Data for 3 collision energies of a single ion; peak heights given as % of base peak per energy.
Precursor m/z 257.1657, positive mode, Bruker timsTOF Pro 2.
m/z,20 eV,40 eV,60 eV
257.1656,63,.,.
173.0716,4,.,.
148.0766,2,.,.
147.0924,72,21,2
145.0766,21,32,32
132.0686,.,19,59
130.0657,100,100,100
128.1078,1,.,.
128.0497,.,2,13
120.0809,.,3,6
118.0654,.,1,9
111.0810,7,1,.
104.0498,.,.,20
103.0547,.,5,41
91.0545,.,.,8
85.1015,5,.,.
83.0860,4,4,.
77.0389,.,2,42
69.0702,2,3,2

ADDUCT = [M+H]+
FRAGMENTS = 147.0924 C9H11N2+, 145.0766 C9H9N2+, 132.0686 C8H8N2+, 130.0657 C9H8N+, 128.0497 C9H6N+, 77.0389 C6H5+
FORMULA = C16H20N2O
SMILES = C=CC(C)(C)CC(=O)Nc1c(C)[nH]c2ccccc12
